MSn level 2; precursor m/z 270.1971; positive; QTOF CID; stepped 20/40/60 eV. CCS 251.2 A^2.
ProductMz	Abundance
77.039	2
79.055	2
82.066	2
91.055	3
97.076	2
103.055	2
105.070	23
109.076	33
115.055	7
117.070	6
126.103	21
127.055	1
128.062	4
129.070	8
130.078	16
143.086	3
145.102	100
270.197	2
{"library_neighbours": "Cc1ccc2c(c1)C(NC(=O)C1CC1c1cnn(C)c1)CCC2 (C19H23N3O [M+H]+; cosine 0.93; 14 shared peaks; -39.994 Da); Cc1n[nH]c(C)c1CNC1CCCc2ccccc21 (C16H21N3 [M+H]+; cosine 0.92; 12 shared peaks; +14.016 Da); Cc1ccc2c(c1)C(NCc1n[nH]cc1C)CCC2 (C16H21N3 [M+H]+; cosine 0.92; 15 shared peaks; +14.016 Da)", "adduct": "[M+H]+", "neutral_mass": "269.1892", "formula": "C17H23N3", "fragments": "145.102 C11H13+; 109.076 C6H9N2+; 105.070 C8H9+", "diagnostic_ions": "91.055 = benzyl/tropylium", "rdbe": "8", "smiles": "Cc1ccc2c(c1)C(NCc1c(C)n[nH]c1C)CCC2"}
